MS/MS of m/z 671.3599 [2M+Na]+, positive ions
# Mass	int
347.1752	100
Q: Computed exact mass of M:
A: 324.1849
Q: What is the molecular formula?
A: C17H25FN2O3
Q: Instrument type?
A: Bruker timsTOF Pro 2
Q: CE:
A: 20 eV
Q: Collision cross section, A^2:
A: 252.1
